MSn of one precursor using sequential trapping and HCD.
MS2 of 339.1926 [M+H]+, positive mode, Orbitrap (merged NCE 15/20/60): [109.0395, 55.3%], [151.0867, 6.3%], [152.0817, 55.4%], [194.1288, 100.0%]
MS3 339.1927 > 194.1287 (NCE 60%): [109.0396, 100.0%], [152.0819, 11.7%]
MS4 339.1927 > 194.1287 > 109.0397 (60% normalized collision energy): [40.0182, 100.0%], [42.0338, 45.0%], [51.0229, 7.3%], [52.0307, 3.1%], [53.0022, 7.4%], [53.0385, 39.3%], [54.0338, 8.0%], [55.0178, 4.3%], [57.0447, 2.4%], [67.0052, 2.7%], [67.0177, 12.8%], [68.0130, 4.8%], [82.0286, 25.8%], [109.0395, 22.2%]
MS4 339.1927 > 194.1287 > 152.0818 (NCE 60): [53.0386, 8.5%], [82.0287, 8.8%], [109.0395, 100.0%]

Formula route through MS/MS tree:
C18H23N6O+ -(C8H7N3)-> C10H16N3O+ -(C5H11N)-> C5H5N2O+
C18H23N6O+ -(C8H7N3)-> C10H16N3O+ -(C3H6)-> C7H10N3O+
1. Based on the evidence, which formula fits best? C18H22N6O
2. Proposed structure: Cc1c(C(=O)NCCn2cc(-c3ccccc3)nn2)cnn1C(C)C
